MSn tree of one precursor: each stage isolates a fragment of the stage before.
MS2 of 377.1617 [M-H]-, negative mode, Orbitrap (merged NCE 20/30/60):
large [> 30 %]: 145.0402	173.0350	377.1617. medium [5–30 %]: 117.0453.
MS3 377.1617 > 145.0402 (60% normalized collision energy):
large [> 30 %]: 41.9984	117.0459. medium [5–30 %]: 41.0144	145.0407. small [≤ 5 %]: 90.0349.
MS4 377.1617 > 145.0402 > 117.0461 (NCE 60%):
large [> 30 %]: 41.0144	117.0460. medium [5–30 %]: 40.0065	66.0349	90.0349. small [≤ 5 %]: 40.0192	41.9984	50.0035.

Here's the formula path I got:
C21H21N4O3- -(C13H16N2O2)-> C8H5N2O- -(CO)-> C7H5N2-
FORMULA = C21H22N4O3
SMILES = O=C(Cn1c(=O)[nH]c2ccccc21)N1CCCN(C(=O)c2ccccc2)CC1
